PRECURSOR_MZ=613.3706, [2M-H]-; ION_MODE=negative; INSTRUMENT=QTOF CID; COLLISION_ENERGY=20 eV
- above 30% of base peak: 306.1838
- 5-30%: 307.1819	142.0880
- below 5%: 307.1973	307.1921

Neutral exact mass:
307.1896
Best-fit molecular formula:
C16H25N3O3
Parent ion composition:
C32H49N6O6-
Degrees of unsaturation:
6
SMILES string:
Cc1nn(C)c(C)c1C(C)C(=O)N(CC(C)C(=O)O)C1CC1
